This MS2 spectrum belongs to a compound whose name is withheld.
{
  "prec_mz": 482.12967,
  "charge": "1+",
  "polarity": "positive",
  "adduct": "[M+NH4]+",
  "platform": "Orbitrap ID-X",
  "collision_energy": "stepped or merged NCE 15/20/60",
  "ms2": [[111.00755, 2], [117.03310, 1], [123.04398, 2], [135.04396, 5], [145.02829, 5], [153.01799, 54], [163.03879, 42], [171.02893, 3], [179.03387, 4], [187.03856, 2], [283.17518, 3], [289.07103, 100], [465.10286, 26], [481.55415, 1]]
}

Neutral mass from [M+NH4]+: 482.12967 - 18.0338 = 464.0958 Da.
Only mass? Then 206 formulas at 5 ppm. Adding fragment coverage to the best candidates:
C16H17N8O7P +0.1 ppm, 99%
C21H20O12 +0.8 ppm, 98%
C22H24O7S2 -1.1 ppm, 99%
Parsimony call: C21H20O12 (+0.8 ppm, RDBE 12) beats C22H24O7S2, which covers the fragments equally but needs more heteroatom kinds.
Assigned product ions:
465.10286 C21H21O12+, loss of ammonia from the adduct (H3N)
289.07103 C15H13O6+, loss of C6H11NO6
179.03387 C9H7O4+, loss of C12H17NO8
163.03879 C9H7O3+, loss of C12H17NO9
153.01799 C7H5O4+, loss of C14H19NO8
145.02829 C9H5O2+, loss of C12H19NO10
135.04396 C8H7O2+, loss of C13H17NO10
Substructure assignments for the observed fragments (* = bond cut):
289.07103 *Oc1cc(O)c2c(c1)OC(c1ccc(O)c(O)c1)CC2=O
135.04396 *CC(*)c1ccc(O)c(O)c1
NPClassifier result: Shikimates and Phenylpropanoids > Flavonoids
Answer: Eriodictyol 7-O-glucuronide; C21H20O12; O=C1CC(c2ccc(O)c(O)c2)Oc2cc(OC3OC(C(=O)O)C(O)C(O)C3O)cc(O)c21
